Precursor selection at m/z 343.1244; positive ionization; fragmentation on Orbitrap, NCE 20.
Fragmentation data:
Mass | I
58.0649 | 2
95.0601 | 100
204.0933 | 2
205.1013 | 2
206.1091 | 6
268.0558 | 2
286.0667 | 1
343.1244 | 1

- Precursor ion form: [M+H]+
- what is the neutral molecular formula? C14H19FN4O3S
- Annotated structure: S(=O)(=O)(NC(C)CO)c1cc(F)ccc1NCc1ccn(C)n1
